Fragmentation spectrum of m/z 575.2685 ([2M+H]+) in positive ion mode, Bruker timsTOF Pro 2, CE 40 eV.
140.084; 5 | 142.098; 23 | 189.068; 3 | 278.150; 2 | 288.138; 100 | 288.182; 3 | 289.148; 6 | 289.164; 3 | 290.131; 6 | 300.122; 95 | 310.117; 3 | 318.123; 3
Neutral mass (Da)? 287.1304. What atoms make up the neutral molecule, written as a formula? C12H21N3O3S. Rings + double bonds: 4. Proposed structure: C1(CS(=O)(=O)N2CCN3C(=O)NCC3C2)CC(C)C1. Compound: 7-[(3-methylcyclobutyl)methanesulfonyl]-octahydroimidazo[1,5-a]pyrazin-3-one.
